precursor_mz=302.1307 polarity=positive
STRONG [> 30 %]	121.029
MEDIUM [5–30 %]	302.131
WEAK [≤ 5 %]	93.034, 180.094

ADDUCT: [M+H]+
NEUTRAL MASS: 301.1227
CANDIDATE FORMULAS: C17H20NO2P (+0.9 ppm), C13H17F2N3O3 (-1.2 ppm), C16H16FN3O2 (+2.6 ppm), C9H24N3O4PS (+3.0 ppm), C8H20FN5O4S (+4.7 ppm); 32 CHNOPSFCl formulas within 10 ppm
FORMULA: C16H16FN3O2
FRAGMENTS: 180.094 C9H11FN3+, 121.029 C7H5O2+
SMILES: C1CN(C(=O)c2cccc(O)c2)CCN1c1cccc(F)n1
NAME: 3-[4-(6-fluoropyridin-2-yl)piperazine-1-carbonyl]phenol
INSTRUMENT: Bruker timsTOF Pro 2
COLLISION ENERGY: 20 eV
CCS: 171.7
